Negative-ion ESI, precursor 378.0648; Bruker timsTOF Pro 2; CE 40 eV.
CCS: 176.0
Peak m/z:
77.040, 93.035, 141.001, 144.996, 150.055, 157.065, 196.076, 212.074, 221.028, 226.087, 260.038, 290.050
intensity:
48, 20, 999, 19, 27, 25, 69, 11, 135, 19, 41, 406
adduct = [M-H]-
formula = C17H17NO7S
smiles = N1(C(=O)c2occc2CS(=O)(=O)c2ccccc2)CCOC(C(=O)O)C1
